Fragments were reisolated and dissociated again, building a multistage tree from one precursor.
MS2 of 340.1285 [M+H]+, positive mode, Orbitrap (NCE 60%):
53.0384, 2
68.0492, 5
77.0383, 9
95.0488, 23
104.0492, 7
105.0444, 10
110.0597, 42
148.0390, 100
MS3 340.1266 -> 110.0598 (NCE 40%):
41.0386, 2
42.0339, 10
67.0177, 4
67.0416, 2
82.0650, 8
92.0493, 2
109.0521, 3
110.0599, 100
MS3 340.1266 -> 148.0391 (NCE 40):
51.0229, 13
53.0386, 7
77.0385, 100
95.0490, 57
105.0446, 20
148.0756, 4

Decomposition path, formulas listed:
C18H18N3O4+ -(C12H10N2O3)-> C6H8NO+
C18H18N3O4+ -(C10H12N2O2)-> C8H6NO2+
1. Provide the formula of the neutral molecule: C18H17N3O4
2. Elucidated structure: N1(C(=O)Cn2c(=O)oc3ccccc32)CC(Oc2ccnc(C)c2)C1
